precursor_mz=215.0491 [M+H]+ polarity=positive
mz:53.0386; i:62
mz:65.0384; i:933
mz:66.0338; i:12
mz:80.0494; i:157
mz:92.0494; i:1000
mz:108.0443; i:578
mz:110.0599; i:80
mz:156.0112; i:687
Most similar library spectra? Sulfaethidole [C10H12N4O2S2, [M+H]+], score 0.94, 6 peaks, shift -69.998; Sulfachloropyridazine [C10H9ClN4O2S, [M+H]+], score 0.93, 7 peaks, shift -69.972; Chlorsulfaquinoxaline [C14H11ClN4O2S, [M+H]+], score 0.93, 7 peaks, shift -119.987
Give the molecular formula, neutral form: C8H10N2O3S
What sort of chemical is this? Benzene and substituted derivatives / Benzenesulfonamides
Proposed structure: CC(=O)NS(=O)(=O)c1ccc(N)cc1
Q: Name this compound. sulfacetamide
Instrument: Orbitrap ID-X, MSn scans merged into one pseudo-MS2
Which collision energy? merged NCE 15/20/40/60
